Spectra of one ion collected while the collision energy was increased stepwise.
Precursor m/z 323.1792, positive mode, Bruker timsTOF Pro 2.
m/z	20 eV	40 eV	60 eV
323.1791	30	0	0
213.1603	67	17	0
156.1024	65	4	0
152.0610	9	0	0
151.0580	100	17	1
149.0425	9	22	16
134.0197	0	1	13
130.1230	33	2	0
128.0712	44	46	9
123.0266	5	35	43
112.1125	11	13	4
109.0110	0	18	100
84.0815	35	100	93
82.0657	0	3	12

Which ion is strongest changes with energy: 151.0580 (C9H11S+) at the low end, 109.0110 (C6H5S+) at the high end.
Q: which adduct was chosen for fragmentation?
[M+H]+
Label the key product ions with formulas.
213.1603 C11H21N2O2+; 156.1024 C8H14NO2+; 151.0580 C9H11S+; 149.0425 C9H9S+; 134.0197 C8H6S+; 130.1230 C7H16NO+; 128.0712 C6H10NO2+; 123.0266 C7H7S+
Which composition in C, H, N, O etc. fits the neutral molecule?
C17H26N2O2S
Compound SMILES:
CCOC1CCN(C(=O)NCC(C)Sc2ccccc2)CC1
